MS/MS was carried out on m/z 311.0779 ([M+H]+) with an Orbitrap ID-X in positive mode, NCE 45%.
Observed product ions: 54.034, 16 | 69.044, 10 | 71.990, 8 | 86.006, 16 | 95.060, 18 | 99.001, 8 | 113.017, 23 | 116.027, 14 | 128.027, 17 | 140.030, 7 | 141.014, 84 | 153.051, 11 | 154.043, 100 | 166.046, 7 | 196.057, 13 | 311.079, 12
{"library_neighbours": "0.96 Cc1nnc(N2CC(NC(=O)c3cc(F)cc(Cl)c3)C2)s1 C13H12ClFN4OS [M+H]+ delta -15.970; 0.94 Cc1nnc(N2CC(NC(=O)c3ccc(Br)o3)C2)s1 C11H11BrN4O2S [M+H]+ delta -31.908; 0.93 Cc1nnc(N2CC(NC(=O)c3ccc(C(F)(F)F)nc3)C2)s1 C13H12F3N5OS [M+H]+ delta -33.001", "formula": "C13H12F2N4OS", "smiles": "Cc1nnc(N2CC(NC(=O)c3c(F)cccc3F)C2)s1"}
